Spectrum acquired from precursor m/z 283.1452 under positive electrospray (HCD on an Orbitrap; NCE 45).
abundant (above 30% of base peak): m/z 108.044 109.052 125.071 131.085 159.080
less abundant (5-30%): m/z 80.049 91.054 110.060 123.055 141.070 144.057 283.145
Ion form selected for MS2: [M+H]+. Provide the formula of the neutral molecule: C17H18N2O2. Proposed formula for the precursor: C17H19N2O2+. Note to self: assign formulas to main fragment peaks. 159.080 C11H11O+, 131.085 C10H11+, 125.071 C6H9N2O+, 109.052 C6H7NO+, 108.044 C6H6NO+. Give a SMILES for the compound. CC1(c2ccccc2)CC1C(=O)NCc1cncc(O)c1.
